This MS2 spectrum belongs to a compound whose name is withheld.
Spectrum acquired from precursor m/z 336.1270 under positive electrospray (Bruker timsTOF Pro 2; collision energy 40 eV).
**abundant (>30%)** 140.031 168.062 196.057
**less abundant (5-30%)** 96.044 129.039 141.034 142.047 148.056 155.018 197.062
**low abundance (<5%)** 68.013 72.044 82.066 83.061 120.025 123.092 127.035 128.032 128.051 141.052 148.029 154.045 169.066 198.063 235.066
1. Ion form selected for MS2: [M+H]+
2. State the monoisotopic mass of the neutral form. 335.1194
3. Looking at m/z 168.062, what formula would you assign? C9H8F2N+
4. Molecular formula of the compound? C15H15F2N5O2
5. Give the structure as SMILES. c1(F)cccc(F)c1N1CCC(n2cc(C(=O)N(C)C)nn2)C1=O
6. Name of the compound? 1-[1-(2,6-difluorophenyl)-2-oxopyrrolidin-3-yl]-N,N-dimethyl-1H-1,2,3-triazole-4-carboxamide
